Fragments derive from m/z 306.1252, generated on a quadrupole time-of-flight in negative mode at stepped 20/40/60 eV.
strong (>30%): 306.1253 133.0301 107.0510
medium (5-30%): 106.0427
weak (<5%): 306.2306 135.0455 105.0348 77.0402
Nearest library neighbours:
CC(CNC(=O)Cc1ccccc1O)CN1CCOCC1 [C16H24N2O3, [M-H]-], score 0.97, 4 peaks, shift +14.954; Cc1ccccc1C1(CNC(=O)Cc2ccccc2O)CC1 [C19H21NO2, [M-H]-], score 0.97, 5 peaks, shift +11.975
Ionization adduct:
[M-H]-
Possible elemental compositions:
C18H17N3O2 (+1.3 ppm), C13H18ClN7 (+4.1 ppm), C12H22ClN3O4 (+8.4 ppm); 31 CHNOPSFCl formulas within 10 ppm
Chemical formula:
C18H17N3O2
What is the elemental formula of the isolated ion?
C18H16N3O2-
Number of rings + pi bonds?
12
Which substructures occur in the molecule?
amide, phenol, benzene ring, pyrazole
Resolved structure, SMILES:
O=C(Cc1ccccc1O)NCc1ccc(-n2cccn2)cc1
